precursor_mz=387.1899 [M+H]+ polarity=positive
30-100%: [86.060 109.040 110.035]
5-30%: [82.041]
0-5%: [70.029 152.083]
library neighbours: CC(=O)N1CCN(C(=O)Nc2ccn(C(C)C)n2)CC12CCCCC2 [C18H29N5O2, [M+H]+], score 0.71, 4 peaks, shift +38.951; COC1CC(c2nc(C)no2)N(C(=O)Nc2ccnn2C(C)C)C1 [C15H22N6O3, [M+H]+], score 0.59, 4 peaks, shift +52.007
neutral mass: 386.1815
candidate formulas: C17H22N8O3 (+2.9 ppm), C15H24F2N8S (+3.5 ppm), C19H31O6P (-8.3 ppm); 85 CHNOPSFCl formulas within 10 ppm
formula: C17H22N8O3
precursor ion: C17H23N8O3+
groups: urea; morpholine; pyrazole
smiles: n1oc(-c2cnn(C)c2)nc1C1COCCN1C(=O)Nc1ccn(C(C)C)n1
instrument: Bruker timsTOF Pro 2
collision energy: 60 eV
ccs: 198.2
